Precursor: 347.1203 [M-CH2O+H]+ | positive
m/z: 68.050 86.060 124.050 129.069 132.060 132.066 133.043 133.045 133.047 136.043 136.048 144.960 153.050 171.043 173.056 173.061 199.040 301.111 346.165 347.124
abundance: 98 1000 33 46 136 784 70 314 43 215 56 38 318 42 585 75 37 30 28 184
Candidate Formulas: C16H19F3N2O5 (-2.7 ppm), C18H16N8S (+4.6 ppm), C25H16N2O2 (+6.4 ppm), C9H17ClF4N10 (-7.0 ppm), C18H20N2O7 (-9.2 ppm); 129 CHNOPSFCl formulas within 10 ppm
Formula: C16H19F3N2O5
Smiles: COCC(NC(=O)N1CCOC(C(=O)O)C1)c1cccc(C(F)(F)F)c1
Instrument: Bruker timsTOF Pro 2
Collision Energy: 20/40/60 eV combined
Ccs: 170.2
